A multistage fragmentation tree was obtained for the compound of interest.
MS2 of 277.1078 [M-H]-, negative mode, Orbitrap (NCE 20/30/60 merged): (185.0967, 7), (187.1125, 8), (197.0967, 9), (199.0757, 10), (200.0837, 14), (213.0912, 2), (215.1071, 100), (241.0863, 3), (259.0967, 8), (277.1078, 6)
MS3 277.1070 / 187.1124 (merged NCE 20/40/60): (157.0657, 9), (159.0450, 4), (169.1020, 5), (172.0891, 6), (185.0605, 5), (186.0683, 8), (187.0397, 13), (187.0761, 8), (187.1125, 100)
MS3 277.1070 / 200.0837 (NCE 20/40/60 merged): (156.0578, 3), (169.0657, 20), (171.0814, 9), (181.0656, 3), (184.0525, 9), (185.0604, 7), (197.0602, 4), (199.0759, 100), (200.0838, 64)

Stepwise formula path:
C15H17O5-, minus C2H2O4 gives C13H15O-
C15H17O5-, minus C2H5O3 gives C13H12O2-
{"formula": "C15H18O5", "np_class": "Terpenoids > Sesquiterpenoids", "smiles": "CC1=C2C(=O)C=C(CO)C2C2OC(=O)C(C)C2C(O)C1", "name": "11beta,13-Dihydrolactucin"}
